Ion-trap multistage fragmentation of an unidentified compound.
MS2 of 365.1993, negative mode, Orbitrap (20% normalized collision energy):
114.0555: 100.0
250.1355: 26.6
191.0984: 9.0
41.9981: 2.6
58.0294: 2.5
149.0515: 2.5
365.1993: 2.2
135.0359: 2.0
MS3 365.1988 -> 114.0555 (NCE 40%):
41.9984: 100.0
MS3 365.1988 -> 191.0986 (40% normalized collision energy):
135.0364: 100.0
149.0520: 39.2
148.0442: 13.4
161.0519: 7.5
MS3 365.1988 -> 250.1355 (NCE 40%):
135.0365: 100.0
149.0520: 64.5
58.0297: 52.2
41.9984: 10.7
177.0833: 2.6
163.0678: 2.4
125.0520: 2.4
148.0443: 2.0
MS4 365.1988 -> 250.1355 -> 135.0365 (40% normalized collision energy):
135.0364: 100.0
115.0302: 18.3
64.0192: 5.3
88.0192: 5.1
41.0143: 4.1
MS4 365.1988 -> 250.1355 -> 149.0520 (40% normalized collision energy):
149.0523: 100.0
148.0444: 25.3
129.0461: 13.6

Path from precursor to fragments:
C18H26FN4O3- -(C13H18FN3O)-> C5H8NO2-
C18H26FN4O3- -(C7H14N2O3)-> C11H12FN2-
Question: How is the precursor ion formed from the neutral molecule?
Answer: [M-H]-
Question: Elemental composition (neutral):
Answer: C18H27FN4O3
Question: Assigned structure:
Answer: CC(=O)N1CCCN(c2ccc(F)cc2NC(=O)NC(C)(C)CO)CC1
